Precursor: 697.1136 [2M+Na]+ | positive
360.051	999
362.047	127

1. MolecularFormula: C13H17F2NO3S2
2. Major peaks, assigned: 360.051 C13H17F2NNaO3S2+
3. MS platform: Bruker timsTOF Pro 2
4. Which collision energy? 20 eV
5. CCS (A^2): 231.7
